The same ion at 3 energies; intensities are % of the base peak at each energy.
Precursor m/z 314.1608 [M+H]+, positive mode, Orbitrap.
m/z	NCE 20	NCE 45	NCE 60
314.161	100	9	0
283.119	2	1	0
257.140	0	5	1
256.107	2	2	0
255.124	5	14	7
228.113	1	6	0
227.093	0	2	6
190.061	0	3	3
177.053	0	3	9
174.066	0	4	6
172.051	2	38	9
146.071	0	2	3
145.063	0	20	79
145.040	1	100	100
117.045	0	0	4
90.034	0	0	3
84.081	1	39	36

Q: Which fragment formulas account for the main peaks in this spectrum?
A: 255.124 C14H15N4O+, 172.051 C9H6N3O+, 145.063 C8H7N3+, 84.081 C5H10N+
Q: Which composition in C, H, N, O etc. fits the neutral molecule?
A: C16H19N5O2
Q: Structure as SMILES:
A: CNC(=O)C1CCCCN1C(=O)c1ccc(-n2cnnc2)cc1
